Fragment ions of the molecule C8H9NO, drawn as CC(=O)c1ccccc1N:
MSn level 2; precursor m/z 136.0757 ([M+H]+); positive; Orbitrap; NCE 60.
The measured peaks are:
[43.0178,121] [65.0384,134] [91.0540,999] [94.0650,26]
[95.0490,33] [117.0572,153] [118.0650,78]
